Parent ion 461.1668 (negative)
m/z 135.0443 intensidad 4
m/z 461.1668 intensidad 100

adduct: [M-H]-
candidate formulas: C16H26F4N4O7 (+0.7 ppm), C20H30O12 (+0.8 ppm), C15H35N4O6PS2 (+1.1 ppm); 131 CHNOPSFCl formulas within 5 ppm
formula: C20H30O12
groups: phenol, alcohol, glycoside, benzene ring
smiles: CC1OC(OCC2OC(OCCc3ccc(O)c(O)c3)C(O)C(O)C2O)C(O)C(O)C1O
name: Forsythoside E
main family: Oleaceae
instrument: Orbitrap ID-X
collision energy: NCE 20
